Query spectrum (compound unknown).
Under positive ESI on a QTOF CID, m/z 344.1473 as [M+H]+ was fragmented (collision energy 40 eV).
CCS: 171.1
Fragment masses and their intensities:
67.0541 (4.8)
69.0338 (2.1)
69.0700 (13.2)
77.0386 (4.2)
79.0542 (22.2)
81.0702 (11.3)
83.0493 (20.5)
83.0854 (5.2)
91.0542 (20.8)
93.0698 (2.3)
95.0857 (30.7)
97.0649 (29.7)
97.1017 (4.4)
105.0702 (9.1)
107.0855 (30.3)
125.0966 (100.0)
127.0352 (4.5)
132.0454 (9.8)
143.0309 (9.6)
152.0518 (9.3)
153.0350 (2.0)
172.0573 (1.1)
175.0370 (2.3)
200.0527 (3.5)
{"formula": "C17H20F3NO3", "smiles": "CC1(C)C(NC(=O)COc2ccccc2C(F)(F)F)C2CCOC21"}
